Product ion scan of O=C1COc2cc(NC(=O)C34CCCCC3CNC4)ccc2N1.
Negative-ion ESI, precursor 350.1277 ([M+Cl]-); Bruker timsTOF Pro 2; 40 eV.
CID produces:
314.1506 / 1000 C17H20N3O3-, 272.1410 / 205 C15H18N3O2-,
163.0518 / 181 C8H7N2O2-, 271.1088 / 121 C15H15N2O3-,
121.0410 / 118 C6H5N2O-, 286.1559 / 84 C16H20N3O2-,
148.0277 / 21
Ion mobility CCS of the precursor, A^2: 187.5
